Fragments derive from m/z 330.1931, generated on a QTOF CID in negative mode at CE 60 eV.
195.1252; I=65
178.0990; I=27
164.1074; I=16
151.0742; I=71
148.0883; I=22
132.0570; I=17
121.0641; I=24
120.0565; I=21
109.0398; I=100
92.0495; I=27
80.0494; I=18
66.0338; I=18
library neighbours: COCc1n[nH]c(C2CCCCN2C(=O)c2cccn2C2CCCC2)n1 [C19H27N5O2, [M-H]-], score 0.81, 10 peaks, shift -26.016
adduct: [M-H]-
neutral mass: 331.2008
candidate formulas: C17H33NOS2 (+0.1 ppm), C17H25N5O2 (-1.4 ppm), C9H27ClFN9O (-2.2 ppm), C16H30ClN3O2 (-6.9 ppm); 15 CHNOPSFCl formulas within 10 ppm
formula: C17H25N5O2
precursor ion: C17H24N5O2-
fragments: 195.1252 C9H15N4O-, 178.0990 C9H12N3O-, 121.0641 C8H9O-, 109.0398 C5H5N2O-, 92.0495 C6H6N-
rdbe: 8
smiles: COCc1n[nH]c(C2CCCCN2C(=O)c2cccn2C(C)C)n1
